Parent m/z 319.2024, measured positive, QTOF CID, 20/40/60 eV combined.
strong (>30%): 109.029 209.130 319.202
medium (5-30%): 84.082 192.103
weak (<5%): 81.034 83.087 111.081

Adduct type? [M+H]+
exact_mass_neutral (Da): 318.1943
What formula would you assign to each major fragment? 209.130 C11H17N2O2+, 192.103 C11H14NO2+, 109.029 C6H5O2+
m/z 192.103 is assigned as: C11H14NO2+
Identify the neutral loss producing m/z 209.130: C7H10O
Top-ranked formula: C18H26N2O3
Unsaturation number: 7
Annotated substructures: amide, piperidine, furan
2D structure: Cc1cc(C(=O)N2CCC(NC(=O)CC3CCCC3)CC2)co1
What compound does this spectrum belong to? 2-cyclopentyl-N-[1-(5-methylfuran-3-carbonyl)piperidin-4-yl]acetamide
